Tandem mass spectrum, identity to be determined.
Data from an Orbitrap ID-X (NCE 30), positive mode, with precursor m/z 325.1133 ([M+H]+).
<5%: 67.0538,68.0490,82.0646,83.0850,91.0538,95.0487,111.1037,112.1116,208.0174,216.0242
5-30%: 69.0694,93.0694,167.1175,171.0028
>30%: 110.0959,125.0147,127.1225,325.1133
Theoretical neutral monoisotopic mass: 324.1063
Annotated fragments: 127.1225 C7H15N2+; 125.0147 C7H6Cl+; 110.0959 C7H12N+
Q: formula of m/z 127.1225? C7H15N2+
What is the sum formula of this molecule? C16H21ClN2OS
Structural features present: amide, thioether, benzene ring, aryl chloride
Write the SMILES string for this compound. c1ccc(Cl)c(CSCC(=O)NN=C2CCCCCC2)c1
